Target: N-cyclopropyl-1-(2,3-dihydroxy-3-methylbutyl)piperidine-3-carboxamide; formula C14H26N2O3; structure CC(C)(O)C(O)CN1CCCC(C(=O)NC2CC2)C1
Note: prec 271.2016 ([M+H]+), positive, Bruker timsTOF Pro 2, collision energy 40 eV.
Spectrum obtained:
70.0651 : 0.22 [C4H8N+]
84.0809 : 0.23 [C5H10N+]
96.0809 : 0.31 [C6H10N+]
98.0967 : 0.22 [C6H12N+]
112.0758 : 0.18 [C6H10NO+]
124.0757 : 0.22 [C7H10NO+]
128.1072 : 0.22 [C7H14NO+]
138.0919 : 0.34 [C8H12NO+]
168.1386 : 0.53 [C10H18NO+]
181.1337 : 1.00 [C10H17N2O+]
186.1491 : 0.25 [C10H20NO2+]
196.1331 : 0.23 [C11H18NO2+]
CCS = 165.7
